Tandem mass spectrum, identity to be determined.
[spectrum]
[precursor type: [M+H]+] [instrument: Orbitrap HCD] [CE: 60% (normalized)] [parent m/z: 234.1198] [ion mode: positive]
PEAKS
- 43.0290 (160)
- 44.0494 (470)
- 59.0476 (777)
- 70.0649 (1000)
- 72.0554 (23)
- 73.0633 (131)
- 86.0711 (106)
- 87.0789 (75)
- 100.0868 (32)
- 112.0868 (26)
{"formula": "C7H15N5O4", "smiles": "COC(=O)C(N)CCCN=C(N)N[N+](=O)[O-]"}
